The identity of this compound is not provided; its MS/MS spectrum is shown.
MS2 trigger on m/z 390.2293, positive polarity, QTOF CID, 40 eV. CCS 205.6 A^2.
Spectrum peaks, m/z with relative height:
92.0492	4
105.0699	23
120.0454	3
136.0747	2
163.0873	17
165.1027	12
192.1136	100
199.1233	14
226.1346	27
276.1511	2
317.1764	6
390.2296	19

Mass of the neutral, [M+H]+ basis: 390.2293 - 1.0073 = 389.2220 Da
10 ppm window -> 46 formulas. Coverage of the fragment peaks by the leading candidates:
C23H27N5O +1.2 ppm, 97%
C20H28FN5O2 -1.7 ppm, 97%
C21H32N3O2P -3.1 ppm, 93%
C22H32ClN3O -3.5 ppm, 93%
C20H31N5OS -7.5 ppm, 93%
Coverage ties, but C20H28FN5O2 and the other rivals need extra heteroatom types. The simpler C23H27N5O is right (+1.2 ppm; RDBE 13).
Fragment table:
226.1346 C14H16N3+, loss of C9H12N2O
199.1233 C13H15N2+, loss of C10H13N3O
192.1136 C10H14N3O+, loss of C13H14N2
163.0873 C9H11N2O+, loss of C14H17N3
105.0699 C8H9+, loss of C15H19N5O
Substructure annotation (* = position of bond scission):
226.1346 *N1CCc2c(ncn2CCc2ccccc2)C1
163.0873 *C(=O)c1ccc(CN(C)C)nc1
105.0699 *CCc1ccccc1
The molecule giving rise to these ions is CN(C)Cc1ccc(C(=O)N2CCc3c(ncn3CCc3ccccc3)C2)cn1 (C23H27N5O).
Similar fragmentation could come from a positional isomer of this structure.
